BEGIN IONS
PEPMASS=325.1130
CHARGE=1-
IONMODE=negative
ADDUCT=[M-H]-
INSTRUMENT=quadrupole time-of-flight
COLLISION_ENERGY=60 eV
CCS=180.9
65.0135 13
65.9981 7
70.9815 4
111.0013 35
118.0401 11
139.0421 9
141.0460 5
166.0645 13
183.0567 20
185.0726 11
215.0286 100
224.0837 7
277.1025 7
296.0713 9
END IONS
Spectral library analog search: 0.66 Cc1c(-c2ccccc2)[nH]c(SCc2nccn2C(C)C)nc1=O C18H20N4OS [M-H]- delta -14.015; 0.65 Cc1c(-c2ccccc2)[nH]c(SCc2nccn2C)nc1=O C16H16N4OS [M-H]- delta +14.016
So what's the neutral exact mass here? 326.1201
State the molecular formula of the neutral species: C17H18N4OS
What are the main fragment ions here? 296.0713 C15H12N4OS-; 215.0286 C11H7N2OS-; 183.0567 C11H7N2O-; 111.0013 C4H3N2S-; 65.0135 C3HN2-
Structure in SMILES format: CCn1ccnc1CSc1nc(=O)c(C)c(-c2ccccc2)[nH]1
